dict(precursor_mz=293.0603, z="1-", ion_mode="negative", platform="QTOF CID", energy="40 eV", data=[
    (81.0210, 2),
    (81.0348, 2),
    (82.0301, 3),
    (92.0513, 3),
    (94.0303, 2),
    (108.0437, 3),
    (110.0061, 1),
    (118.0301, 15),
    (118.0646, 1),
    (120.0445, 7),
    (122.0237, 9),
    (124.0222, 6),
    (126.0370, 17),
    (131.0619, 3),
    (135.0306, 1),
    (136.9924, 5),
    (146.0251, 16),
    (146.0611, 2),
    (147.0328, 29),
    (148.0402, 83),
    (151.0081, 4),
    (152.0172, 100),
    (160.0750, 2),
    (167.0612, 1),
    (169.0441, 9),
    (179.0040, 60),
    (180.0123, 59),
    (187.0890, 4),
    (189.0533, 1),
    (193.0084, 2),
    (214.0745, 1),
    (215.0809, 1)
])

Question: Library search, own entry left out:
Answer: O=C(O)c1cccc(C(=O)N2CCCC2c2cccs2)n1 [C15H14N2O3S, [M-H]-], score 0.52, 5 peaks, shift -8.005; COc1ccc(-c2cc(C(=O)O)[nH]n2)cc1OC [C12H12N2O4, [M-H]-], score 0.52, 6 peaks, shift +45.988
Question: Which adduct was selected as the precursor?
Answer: [M-H]-
Question: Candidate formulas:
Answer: C13H14N2O4S (+0.5 ppm), C8H17F2O7P (-1.4 ppm), C12H12FN4O2P (-2.1 ppm), C13H11FN2O5 (+8.1 ppm), C11H17ClFN2O2P (-8.3 ppm); 57 CHNOPSFCl formulas within 10 ppm
Question: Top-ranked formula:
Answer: C13H14N2O4S
Question: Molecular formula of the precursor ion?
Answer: C13H13N2O4S-
Question: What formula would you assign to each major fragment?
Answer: 152.0172 C7H6NOS-; 126.0370 C6H8NS-; 122.0237 C6H4NO2-
Question: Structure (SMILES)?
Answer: CC(C)c1ncc(C(=O)NCc2ccc(C(=O)O)o2)s1
